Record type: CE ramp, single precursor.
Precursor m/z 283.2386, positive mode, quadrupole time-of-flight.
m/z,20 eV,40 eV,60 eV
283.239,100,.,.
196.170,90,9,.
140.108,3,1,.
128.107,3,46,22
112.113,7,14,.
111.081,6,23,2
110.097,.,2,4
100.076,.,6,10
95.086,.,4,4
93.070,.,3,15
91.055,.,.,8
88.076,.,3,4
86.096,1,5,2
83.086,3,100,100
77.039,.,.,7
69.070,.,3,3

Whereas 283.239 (C16H31N2O2+) is the most intense fragment under gentle conditions, 83.086 (C6H11+) prevails under harsh ones.
1. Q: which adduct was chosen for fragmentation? [M+H]+
2. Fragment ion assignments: 196.170 C12H22NO+; 128.107 C7H14NO+; 112.113 C7H14N+; 111.081 C7H11O+; 100.076 C5H10NO+; 93.070 C7H9+; 83.086 C6H11+
3. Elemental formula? C16H30N2O2
4. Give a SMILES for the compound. C1CCCCC1C(=O)NCC(C(C)C)N1CCOCC1
